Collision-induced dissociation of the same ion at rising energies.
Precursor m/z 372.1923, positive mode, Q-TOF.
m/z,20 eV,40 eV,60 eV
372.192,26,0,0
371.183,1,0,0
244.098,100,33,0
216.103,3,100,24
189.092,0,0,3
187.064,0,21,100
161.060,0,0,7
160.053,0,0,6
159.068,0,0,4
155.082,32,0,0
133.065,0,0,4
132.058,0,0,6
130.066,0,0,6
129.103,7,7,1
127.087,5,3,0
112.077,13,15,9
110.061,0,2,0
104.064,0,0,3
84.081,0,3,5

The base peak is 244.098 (C14H14NO3+) when the collision energy is low and 187.064 (C11H9NO2+) when it is high.
Q: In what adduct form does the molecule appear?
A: [M+H]+
Q: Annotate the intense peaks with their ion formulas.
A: 244.098 C14H14NO3+; 216.103 C13H14NO2+; 187.064 C11H9NO2+; 155.082 C7H11N2O2+; 112.077 C6H10NO+
Q: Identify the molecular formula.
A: C20H25N3O4
Q: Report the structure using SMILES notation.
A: CCOc1cc2c(c3[nH]c(C(=O)N4CCC(C(N)=O)CC4)cc13)OC(C)C2
Q: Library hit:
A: 1-{5-ethoxy-2-methyl-2H,3H,8H-furo[3,2-g]indole-7-carbonyl}piperidine-4-carboxamide
